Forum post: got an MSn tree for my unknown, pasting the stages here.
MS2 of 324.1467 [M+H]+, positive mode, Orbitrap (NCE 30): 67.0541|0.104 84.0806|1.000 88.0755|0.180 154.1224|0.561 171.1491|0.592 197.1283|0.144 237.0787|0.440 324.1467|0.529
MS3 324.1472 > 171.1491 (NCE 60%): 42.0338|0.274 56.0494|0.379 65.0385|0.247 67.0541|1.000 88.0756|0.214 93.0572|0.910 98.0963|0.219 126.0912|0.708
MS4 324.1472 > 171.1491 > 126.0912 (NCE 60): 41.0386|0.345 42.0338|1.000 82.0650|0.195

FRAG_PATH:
C16H23ClN3O2+ -(C7H4ClNO)-> C9H19N2O+ -(C2H7N)-> C7H12NO+
What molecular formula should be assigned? C16H22ClN3O2
Suggested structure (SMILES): O=C(NCC1(N2CCOCC2)CCC1)Nc1ccccc1Cl
